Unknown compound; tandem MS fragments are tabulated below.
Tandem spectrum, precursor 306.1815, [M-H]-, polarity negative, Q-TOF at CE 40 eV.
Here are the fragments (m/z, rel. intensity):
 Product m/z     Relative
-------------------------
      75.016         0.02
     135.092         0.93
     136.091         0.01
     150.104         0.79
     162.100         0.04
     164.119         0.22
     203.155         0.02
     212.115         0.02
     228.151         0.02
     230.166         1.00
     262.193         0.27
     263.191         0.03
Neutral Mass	307.1896
Precursor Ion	C16H24N3O3-
Fragments	230.166 C14H20N3-; 150.104 C8H12N3-; 135.092 C8H11N2-
Formula	C16H25N3O3
Smiles	COCC1(C(=O)O)CCCN(c2cc(C(C)(C)C)ncn2)C1
